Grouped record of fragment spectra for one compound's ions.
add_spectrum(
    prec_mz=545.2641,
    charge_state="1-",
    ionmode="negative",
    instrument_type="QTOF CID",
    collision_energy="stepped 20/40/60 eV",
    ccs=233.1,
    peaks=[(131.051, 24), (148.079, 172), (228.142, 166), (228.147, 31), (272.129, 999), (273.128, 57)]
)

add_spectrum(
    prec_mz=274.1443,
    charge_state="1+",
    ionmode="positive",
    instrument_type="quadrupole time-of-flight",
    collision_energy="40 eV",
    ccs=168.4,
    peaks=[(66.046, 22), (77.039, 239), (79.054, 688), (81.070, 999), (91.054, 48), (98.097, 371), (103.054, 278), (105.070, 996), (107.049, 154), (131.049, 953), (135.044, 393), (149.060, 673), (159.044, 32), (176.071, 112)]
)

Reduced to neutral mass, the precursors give 273.1357 from 545.2641 as [2M-H]-; 273.1370 from 274.1443 as [M+H]+.
Best-fit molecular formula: C16H19NO3
What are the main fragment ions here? from the [M+H]+ precursor, 149.060 C9H9O2+; 131.049 C9H7O+; 105.070 C8H9+; 81.070 C6H9+; 79.054 C6H7+
Canonical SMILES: O=C(CCc1ccc(C(=O)O)cc1)NCC1CC=CC1
